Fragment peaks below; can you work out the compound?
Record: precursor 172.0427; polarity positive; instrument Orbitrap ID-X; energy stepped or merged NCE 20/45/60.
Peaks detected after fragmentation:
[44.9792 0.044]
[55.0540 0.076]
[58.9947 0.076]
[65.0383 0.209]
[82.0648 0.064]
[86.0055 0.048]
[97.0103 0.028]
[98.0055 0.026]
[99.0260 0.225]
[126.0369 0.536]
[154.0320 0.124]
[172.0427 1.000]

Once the [M+H]+ adduct is accounted for, M = 172.0427 - 1.0073 = 171.0354 Da.
The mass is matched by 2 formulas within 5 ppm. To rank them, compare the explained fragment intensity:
C7H9NO2S +0.1 ppm, 100%
C5H3F2N5 -1.3 ppm, 14%
Result: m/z 126.0369 explained (C6H8NS+, C7H9NO2S); not explained (C5H3F2N5).
Since C7H9NO2S explains more fragment intensity than any rival, it was chosen (+0.1 ppm, RDBE 4).
Fragment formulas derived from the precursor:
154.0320 C7H8NOS+, loss of water (H2O)
126.0369 C6H8NS+, loss of formic acid (or H2O + CO) (CH2O2)
86.0055 C3H4NS+, loss of C4H6O2
Give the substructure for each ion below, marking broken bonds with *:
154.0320 *C(=O)c1ncsc1C(C)C
126.0369 *c1ncsc1C(C)C
86.0055 *c1ncsc1*
The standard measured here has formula C7H9NO2S and structure CC(C)c1scnc1C(=O)O.
